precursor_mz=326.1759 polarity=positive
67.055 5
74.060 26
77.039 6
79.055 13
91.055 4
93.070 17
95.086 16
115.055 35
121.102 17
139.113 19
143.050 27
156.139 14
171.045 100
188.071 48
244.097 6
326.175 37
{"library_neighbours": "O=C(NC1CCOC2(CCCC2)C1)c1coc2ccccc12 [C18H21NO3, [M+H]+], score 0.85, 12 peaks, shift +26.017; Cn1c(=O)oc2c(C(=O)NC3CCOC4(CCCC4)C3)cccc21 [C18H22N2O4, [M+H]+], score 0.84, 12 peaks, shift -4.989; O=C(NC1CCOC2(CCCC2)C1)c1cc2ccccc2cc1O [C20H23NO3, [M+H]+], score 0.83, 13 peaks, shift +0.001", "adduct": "[M+H]+", "neutral_mass": "325.1678", "candidate_formulas": "C13H23N7OS (+0.4 ppm), C20H23NO3 (+2.6 ppm), C10H21F2N7O3 (+3.8 ppm), C13H20FN7O2 (+7.3 ppm), C15H21F2N5O (-8.6 ppm); 29 CHNOPSFCl formulas within 10 ppm", "formula": "C20H23NO3", "fragments": "188.071 C11H10NO2+, 171.045 C11H7O2+, 143.050 C10H7O+, 139.113 C9H15O+, 121.102 C9H13+, 115.055 C9H7+, 93.070 C7H9+, 74.060 C3H8NO+", "smiles": "O=C(NC1CCOC2(CCCC2)C1)c1ccc2ccccc2c1O", "instrument": "Bruker timsTOF Pro 2", "collision_energy": "20/40/60 eV combined", "ccs": "178.6"}
